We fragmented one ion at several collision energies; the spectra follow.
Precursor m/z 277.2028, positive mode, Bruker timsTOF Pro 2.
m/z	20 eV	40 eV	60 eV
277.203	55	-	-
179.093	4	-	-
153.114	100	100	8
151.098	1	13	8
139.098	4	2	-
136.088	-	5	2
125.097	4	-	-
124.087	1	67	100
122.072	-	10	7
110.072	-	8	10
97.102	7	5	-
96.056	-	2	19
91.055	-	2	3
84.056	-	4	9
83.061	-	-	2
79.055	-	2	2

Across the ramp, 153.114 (C7H13N4+) is the base peak at the low end and 124.087 (C6H10N3+) at the high end.
Question: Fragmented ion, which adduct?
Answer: [M+H]+
Question: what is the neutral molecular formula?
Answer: C15H24N4O
Question: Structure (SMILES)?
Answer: Cc1nc(C2CCN(C(=O)C3CC3CC(C)C)C2)n[nH]1
